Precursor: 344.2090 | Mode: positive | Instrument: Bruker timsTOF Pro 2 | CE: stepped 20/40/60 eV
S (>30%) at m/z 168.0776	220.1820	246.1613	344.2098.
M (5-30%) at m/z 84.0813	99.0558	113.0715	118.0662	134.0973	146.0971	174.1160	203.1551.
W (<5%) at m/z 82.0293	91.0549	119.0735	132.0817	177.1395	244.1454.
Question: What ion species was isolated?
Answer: [M+H]+
Question: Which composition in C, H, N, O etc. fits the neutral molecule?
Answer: C18H25N5O2
Question: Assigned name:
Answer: 1-{2-[4-(3-methylphenyl)piperazin-1-yl]ethyl}-3-[(1,2-oxazol-3-yl)methyl]urea
Question: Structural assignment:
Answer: Cc1cccc(N2CCN(CCNC(=O)NCc3ccon3)CC2)c1
